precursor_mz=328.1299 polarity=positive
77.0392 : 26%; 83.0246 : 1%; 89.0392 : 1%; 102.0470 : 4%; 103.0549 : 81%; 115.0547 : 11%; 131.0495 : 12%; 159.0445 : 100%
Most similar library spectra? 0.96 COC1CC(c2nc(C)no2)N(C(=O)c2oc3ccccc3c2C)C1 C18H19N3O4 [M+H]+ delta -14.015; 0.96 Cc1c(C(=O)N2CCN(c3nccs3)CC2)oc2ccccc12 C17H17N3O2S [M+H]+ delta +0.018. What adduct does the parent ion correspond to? [M+H]+. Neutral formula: C17H17N3O4. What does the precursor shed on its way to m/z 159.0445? C7H11N3O2. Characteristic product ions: 77.0392 = phenyl. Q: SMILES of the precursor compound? Cc1noc(C2CC(O)CN2C(=O)c2oc3ccccc3c2C)n1. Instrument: Bruker timsTOF Pro 2. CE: 60 eV. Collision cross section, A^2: 175.3.
